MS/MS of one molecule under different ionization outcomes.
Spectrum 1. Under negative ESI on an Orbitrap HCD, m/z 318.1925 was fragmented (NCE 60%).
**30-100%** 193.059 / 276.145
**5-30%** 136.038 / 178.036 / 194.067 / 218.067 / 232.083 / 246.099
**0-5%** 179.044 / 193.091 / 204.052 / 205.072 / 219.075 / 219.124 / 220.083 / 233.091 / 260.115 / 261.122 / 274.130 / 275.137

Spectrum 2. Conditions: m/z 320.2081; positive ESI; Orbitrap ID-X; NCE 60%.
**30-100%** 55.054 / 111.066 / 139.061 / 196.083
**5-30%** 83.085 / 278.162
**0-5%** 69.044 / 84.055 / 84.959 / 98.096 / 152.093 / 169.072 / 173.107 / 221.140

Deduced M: 319.1998 from 318.1925 as [M-H]-, 319.2008 from 320.2081 as [M+H]+.
formula	C16H25N5O2
fragments	from the [M+H]+ precursor, 278.162 C13H20N5O2+, 196.083 C7H10N5O2+, 83.085 C6H11+, 55.054 C4H7+
smiles	CC(C)n1c(NC2CCCCC2)nc2c1c(=O)n(C)c(=O)n2C
name	8-(cyclohexylamino)-7-isopropyl-1,3-dimethyl-3,7-dihydro-1H-purine-2,6-dione
